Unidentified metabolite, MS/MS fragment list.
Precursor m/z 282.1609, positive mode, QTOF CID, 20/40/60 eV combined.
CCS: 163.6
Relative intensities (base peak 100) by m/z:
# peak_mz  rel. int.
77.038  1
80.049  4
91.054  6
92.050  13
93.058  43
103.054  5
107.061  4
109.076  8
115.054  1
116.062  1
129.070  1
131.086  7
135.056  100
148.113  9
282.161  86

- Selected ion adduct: [M+H]+
- Neutral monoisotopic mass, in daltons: 281.1528
- Precursor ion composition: C17H20N3O+
- what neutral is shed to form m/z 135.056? C10H13N
- Best-fit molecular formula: C17H19N3O
- Which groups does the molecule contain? urea, benzene ring, pyridine
- Structure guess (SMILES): O=C(NCc1cccnc1)NCC1(c2ccccc2)CC1
